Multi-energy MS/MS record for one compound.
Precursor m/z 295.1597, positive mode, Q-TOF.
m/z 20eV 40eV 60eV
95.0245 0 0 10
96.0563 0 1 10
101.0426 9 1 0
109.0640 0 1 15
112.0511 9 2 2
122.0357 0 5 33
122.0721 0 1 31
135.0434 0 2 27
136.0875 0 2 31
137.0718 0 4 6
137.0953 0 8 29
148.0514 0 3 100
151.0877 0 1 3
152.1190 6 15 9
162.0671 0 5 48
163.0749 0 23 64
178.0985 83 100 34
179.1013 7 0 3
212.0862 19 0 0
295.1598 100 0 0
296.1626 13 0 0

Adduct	[M+H]+
Fragments	178.0985 C9H12N3O+; 163.0749 C8H9N3O+; 162.0671 C8H8N3O+; 152.1190 C8H14N3+; 136.0875 C7H10N3+; 135.0434 C6H5N3O+; 122.0357 C5H4N3O+; 96.0563 C4H6N3+
Formula	C14H22N4OS
Smiles	CSC1(CNC(=O)Nc2cnc(C(C)(C)C)nc2)CC1
